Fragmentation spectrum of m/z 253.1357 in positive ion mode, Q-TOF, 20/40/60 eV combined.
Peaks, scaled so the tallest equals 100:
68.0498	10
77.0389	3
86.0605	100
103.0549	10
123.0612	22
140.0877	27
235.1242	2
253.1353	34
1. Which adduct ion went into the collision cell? [M+H]+
2. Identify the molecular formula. C13H17FN2O2
3. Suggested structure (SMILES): O=C(NCCc1ccccc1F)C1CC(O)CN1
